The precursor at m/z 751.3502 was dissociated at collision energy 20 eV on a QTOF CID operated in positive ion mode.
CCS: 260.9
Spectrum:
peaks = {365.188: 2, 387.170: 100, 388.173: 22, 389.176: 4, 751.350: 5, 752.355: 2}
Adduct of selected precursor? [2M+Na]+. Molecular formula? C19H25FN2O4. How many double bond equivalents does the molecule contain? 8.
